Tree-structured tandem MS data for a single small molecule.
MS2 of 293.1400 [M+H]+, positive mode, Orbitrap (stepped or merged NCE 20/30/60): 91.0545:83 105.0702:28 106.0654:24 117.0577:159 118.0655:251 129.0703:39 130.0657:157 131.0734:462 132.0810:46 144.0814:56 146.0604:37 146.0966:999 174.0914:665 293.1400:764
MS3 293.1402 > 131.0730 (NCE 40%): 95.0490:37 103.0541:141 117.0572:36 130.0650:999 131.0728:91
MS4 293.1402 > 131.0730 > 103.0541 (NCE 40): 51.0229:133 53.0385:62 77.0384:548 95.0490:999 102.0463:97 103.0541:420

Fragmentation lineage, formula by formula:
C17H17N4O+ -(C8H8N3O)-> C9H9N+ -(CH2N)-> C8H7+
Q: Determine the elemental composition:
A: C17H16N4O
Q: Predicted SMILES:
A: CC1Cc2ccccc2N1C(=O)Cn1nnc2ccccc21
